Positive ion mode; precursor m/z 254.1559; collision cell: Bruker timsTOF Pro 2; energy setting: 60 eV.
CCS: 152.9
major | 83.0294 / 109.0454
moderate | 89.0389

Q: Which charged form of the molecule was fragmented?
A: [M+H]+
Q: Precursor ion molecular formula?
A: C14H21FNO2+
Q: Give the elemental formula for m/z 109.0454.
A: C7H6F+
Q: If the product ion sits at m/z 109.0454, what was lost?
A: C7H15NO2
Q: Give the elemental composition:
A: C14H20FNO2
Q: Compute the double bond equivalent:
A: 5
Q: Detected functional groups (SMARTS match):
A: carboxylic acid; tertiary amine; benzene ring; aryl fluoride
Q: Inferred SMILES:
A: CC(C)CN(CCC(=O)O)Cc1ccccc1F
